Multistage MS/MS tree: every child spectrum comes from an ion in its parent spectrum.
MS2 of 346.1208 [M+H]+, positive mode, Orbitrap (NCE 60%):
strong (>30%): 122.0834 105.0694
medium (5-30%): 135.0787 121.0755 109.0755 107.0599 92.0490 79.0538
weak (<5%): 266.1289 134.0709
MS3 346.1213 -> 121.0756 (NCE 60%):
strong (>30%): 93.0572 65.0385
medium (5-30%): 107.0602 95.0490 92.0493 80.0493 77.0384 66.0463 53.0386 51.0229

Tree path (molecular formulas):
C17H20N3O3S+ -(C10H11NO3S)-> C7H9N2+
What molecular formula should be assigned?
C17H19N3O3S
Translate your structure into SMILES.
CC(C(=O)Nc1ccc2c(c1)N(C)S(=O)(=O)N2C)c1ccccc1
